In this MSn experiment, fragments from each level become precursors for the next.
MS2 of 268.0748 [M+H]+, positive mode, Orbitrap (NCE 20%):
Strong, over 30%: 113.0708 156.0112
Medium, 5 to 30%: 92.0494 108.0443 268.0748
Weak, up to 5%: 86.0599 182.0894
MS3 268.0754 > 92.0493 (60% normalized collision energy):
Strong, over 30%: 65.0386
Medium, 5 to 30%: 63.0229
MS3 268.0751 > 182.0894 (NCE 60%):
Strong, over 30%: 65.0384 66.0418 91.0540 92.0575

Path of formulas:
C11H14N3O3S+ -(C5H8N2O3S)-> C6H6N+
formula: C11H13N3O3S
class: Benzene and substituted derivatives / Benzenesulfonamides
name: sulfisoxazole
smiles: Cc1noc(NS(=O)(=O)c2ccc(N)cc2)c1C
